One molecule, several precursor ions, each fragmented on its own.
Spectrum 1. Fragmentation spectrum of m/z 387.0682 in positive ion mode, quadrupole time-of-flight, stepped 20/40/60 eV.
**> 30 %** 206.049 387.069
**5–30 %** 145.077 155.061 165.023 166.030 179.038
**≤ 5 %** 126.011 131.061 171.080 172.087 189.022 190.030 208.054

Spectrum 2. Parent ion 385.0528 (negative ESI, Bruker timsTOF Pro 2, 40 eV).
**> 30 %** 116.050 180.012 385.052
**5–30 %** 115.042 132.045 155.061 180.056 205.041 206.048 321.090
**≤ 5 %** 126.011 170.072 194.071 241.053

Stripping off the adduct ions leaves 386.0609 from 387.0682 as [M+H]+, 386.0601 from 385.0528 as [M-H]-.
Elemental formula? C18H15ClN4O2S. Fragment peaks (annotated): from the [M+H]+ precursor, 206.049 C10H9ClN3+; 172.087 C10H10N3+. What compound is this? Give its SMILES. Cc1cc(NS(=O)(=O)c2cccc(CC#N)c2)n(-c2cccc(Cl)c2)n1.
